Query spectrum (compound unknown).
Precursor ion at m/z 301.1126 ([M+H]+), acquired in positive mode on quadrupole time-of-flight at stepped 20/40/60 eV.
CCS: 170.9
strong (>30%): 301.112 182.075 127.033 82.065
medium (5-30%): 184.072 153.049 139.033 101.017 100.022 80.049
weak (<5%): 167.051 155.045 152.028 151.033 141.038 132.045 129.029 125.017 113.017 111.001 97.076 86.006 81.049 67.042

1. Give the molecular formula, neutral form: C15H16N4OS
2. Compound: 2-{[4-(1,3-thiazol-2-yl)piperazin-1-yl]methyl}-1,3-benzoxazole
3. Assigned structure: c1ccc2oc(CN3CCN(c4nccs4)CC3)nc2c1
